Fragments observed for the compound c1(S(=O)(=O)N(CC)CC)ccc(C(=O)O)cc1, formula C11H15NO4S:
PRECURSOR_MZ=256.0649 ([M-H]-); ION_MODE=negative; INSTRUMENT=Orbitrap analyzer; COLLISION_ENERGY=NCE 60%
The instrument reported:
strong (>30%): 63.9620 [O2S-] 64.9698 [HO2S-] 139.9934 [C6H4O2S-]
medium (5-30%): 136.0432 [C4H10NO2S-]
